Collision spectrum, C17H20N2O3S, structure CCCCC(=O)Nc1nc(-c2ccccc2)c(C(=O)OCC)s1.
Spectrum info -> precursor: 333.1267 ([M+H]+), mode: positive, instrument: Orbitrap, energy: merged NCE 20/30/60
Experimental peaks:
57.0696 | 0.09
104.0490 | 0.06
131.0601 | 0.06
133.0103 | 0.02
148.0216 | 0.02
176.0165 | 0.05
203.0273 | 0.97
221.0380 | 0.15
249.0691 | 1.00
290.0687 | 0.02
333.1262 | 0.26
